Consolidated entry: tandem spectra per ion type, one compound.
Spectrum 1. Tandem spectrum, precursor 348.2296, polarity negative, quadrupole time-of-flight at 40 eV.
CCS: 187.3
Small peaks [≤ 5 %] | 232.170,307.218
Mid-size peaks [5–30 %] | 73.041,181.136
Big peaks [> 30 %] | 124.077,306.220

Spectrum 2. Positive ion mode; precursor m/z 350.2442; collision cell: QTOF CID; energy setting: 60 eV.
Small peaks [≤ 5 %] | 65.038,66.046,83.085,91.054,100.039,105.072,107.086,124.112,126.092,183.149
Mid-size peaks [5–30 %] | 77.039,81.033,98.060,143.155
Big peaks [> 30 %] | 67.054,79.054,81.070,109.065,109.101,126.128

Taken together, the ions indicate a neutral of 349.2369 from 348.2296 as [M-H]-; 349.2369 from 350.2442 as [M+H]+.
{"formula": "C19H31N3O3", "fragments": "from the [M+H]+ precursor, 126.128 C8H16N+, 109.101 C8H13+, 109.065 C7H9O+, 81.070 C6H9+, 79.054 C6H7+", "smiles": "CC(=O)NCC(=O)NCC1CCC(CNC(=O)C2CC23CCC3)CC1"}
